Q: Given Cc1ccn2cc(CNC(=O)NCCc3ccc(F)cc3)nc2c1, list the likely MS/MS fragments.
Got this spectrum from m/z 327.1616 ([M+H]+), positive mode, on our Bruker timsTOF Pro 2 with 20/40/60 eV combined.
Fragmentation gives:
strong (>30%): 145.0769 162.1035
medium (5-30%): 92.0501 119.0612 188.0825 [C10H10N3O+] 327.1621 [C18H20FN4O+]
CCS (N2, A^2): 169.3
